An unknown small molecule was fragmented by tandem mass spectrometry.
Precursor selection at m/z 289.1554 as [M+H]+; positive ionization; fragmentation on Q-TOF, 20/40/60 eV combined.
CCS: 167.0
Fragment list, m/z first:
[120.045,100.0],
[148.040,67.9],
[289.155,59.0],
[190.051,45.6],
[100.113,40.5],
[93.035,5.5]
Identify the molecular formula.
C16H20N2O3
Annotated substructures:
amide, lactam, benzene ring
Putative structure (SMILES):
O=C1Nc2ccccc2OC1CC(=O)N1CCCCCC1
Common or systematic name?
2-[2-(azepan-1-yl)-2-oxoethyl]-3,4-dihydro-2H-1,4-benzoxazin-3-one
